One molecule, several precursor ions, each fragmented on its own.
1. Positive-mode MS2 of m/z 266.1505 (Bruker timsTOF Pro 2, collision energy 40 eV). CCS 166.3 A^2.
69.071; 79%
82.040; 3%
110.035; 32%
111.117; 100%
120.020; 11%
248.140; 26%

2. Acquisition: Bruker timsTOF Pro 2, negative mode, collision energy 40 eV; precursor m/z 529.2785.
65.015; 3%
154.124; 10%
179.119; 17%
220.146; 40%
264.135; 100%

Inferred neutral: 265.1432 from 266.1505 as [M+H]+, 265.1429 from 529.2785 as [2M-H]-
Which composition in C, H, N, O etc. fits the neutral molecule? C13H19N3O3
Fragment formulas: from the [M+H]+ precursor, 248.140 C13H18N3O2+; 120.020 C5H2N3O+; 111.117 C8H15+; 110.035 C4H4N3O+; 69.071 C5H9+
What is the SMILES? [nH]1nc(NC(=O)C2(C)CCCCCC2)cc1C(=O)O
